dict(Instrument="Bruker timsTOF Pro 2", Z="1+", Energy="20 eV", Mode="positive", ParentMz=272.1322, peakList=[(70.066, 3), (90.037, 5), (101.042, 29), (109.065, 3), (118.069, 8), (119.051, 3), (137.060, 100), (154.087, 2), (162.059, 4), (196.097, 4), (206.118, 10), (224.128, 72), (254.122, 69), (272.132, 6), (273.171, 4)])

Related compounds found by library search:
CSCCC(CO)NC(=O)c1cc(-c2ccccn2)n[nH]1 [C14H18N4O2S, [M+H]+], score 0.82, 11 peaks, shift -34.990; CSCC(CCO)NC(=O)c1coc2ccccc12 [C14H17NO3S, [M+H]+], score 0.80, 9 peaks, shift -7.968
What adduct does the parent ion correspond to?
[M+H]+
Possible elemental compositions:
C8H16F3N5O2 (-2.5 ppm), C13H21NO3S (+2.6 ppm), C14H14FN5 (+5.9 ppm); 15 CHNOPSFCl formulas within 10 ppm
What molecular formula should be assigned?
C13H21NO3S
Exercise: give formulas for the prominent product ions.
254.122 C13H20NO2S+; 224.128 C12H18NO3+; 137.060 C8H9O2+
Tentative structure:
CSCCC(CO)NC(=O)c1occc1C(C)C
Best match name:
N-[1-hydroxy-4-(methylsulfanyl)butan-2-yl]-3-(propan-2-yl)furan-2-carboxamide
